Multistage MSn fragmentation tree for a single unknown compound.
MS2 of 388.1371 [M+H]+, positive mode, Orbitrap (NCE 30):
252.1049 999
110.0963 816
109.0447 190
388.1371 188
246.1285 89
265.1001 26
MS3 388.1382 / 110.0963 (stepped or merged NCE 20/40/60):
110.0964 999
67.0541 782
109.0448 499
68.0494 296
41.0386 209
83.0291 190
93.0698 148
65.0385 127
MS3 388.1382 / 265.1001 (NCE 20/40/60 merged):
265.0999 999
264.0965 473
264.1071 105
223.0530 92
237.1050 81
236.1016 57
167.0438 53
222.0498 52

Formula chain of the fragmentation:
C21H23FNO3S+, minus C14H11FO3S gives C7H12N+
Q: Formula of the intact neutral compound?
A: C21H22FNO3S
Q: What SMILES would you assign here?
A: O=C(Cc1ccc(F)cc1)N1C2CCC1CC(S(=O)(=O)c1ccccc1)C2
